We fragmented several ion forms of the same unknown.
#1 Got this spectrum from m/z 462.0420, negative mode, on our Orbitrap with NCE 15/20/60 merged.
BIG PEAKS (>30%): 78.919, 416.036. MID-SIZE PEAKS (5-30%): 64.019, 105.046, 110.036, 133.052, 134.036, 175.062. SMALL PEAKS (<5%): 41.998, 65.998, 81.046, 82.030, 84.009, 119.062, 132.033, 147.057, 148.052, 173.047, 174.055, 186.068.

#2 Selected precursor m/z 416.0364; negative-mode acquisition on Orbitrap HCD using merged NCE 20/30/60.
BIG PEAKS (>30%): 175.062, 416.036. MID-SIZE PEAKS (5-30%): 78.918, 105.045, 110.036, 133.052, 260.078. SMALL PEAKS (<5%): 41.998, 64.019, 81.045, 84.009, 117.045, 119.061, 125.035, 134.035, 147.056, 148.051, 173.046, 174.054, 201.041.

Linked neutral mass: 417.0438 from 462.0420 as [M+HCOO]-, 417.0437 from 416.0364 as [M-H]-
Formula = C17H16BrN5O3
Fragments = from the [M+HCOO]- precursor, 416.036 C17H15BrN5O3-; 175.062 C8H7N4O-; 133.052 C6H5N4-; 78.919 Br-; 64.019 C4H2N-
Smiles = Cc1c(C(=O)NCC(O)c2cccc(Br)c2)cnn1-c1ccc(=O)[nH]n1
